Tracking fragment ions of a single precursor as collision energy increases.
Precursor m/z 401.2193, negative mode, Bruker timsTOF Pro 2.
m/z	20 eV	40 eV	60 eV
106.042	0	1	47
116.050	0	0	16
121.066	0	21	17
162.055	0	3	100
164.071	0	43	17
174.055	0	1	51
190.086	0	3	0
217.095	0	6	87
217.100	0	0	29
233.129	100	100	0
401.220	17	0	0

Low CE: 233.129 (C13H17N2O2-) most intense. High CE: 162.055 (C9H8NO2-) most intense.
Adduct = [M-H]-
Fragments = 233.129 C13H17N2O2-; 217.100 C12H13N2O2-; 174.055 C10H8NO2-; 164.071 C9H10NO2-; 162.055 C9H8NO2-; 121.066 C8H9O-; 116.050 C8H6N-; 106.042 C5H4N3-
Formula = C21H30N4O4
Smiles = CCCN1CC(NC(=O)N2CCN(C(=O)c3ccc(C)c(OC)c3)CC2)CC1=O
